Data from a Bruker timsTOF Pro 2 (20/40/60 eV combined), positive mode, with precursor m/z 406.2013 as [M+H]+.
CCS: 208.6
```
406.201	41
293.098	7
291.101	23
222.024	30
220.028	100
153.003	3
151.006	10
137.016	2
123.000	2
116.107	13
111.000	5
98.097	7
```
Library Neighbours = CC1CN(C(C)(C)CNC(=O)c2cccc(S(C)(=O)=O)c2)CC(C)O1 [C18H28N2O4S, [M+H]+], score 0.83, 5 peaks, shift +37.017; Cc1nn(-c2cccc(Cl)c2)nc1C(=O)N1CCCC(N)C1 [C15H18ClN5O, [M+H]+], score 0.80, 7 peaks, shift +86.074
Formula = C20H28ClN5O2
Smiles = Cc1nn(-c2cccc(Cl)c2)nc1C(=O)NCC(C)(C)N1CC(C)OC(C)C1
